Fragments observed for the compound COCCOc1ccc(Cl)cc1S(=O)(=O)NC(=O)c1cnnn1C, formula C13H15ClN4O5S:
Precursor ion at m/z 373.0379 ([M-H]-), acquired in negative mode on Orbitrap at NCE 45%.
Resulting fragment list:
        m/z  height [%]         Ion
-----------------------------------
    41.9980        30.9        CNO-
    54.0344         6.1
   126.9950       100.0    C6H4ClO-
   141.9820        72.0
   164.9980        39.6
   173.9540        58.2
   248.9984        12.2
   373.0372         5.2 C13H14ClN4O5S-
